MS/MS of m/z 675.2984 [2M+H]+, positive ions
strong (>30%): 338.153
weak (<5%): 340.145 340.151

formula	C16H23N3O3S
fragments	338.153 C16H24N3O3S+
instrument	Bruker timsTOF Pro 2
collision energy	20 eV
ccs	235.8
